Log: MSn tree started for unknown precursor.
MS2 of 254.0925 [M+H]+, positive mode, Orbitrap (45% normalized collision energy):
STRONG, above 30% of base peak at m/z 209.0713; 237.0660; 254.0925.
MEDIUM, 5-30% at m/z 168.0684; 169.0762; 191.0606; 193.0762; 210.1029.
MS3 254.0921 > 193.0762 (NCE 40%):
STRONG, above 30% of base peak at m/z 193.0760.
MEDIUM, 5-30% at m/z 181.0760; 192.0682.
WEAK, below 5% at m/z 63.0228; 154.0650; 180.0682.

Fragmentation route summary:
C14H12N3O2+ -(CH3NO2)-> C13H9N2+
Elemental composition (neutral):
C14H11N3O2
Please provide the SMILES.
c1ccccc1-n1nc(C)c2cc(C(=O)O)cnc21
